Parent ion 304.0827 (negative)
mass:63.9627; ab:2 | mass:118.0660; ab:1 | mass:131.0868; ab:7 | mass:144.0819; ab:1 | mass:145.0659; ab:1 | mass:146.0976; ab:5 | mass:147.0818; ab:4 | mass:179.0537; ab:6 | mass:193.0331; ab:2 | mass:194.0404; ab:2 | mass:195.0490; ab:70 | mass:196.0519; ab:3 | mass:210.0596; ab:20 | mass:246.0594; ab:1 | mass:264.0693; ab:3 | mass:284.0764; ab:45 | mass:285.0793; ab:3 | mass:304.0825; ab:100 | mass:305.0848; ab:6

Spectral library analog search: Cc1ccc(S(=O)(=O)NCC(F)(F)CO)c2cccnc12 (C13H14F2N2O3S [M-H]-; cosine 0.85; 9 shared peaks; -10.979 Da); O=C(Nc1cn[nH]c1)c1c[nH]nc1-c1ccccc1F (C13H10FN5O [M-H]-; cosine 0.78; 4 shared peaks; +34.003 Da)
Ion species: [M-H]-
Molecular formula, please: C13H17F2NO3S
Key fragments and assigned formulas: 284.0764 C13H15FNO3S-; 210.0596 C10H12NO2S-; 195.0490 C10H11O2S-; 179.0537 C10H11OS-; 131.0868 C10H11-
Structural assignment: C1CCCc2cc(S(=O)(=O)NCC(F)(F)CO)ccc21
MS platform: Bruker timsTOF Pro 2
Which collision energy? 20/40/60 eV combined
Collision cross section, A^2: 169.5
